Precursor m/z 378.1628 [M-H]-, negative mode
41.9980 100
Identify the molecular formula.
C22H22FN3O2
Determine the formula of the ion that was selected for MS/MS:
C22H21FN3O2-
Interpret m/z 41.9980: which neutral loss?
C21H21FN2O
Anything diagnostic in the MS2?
41.9980 = cyanate
Substructures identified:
urea, benzene ring, pyridine, piperidine, aryl fluoride
SMILES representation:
O=C(NCc1c[nH]c(=O)c2ccccc12)N1CCCCC1c1ccc(F)cc1
Instrument:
Orbitrap ID-X
Which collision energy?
NCE 60%
